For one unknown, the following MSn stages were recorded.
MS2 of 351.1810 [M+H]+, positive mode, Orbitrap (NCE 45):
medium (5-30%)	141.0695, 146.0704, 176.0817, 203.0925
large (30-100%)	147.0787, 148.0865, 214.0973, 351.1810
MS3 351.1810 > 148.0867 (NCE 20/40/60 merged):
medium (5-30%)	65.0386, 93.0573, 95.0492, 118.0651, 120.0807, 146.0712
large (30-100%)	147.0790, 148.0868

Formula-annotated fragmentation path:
C20H23N4O2+ -(C12H13NO2)-> C8H10N3+
FORMULA	C20H22N4O2
SMILES	Cc1cc(C(=O)N2CCC(CO)(c3ccccc3)C2)c2c(C)[nH]nc2n1
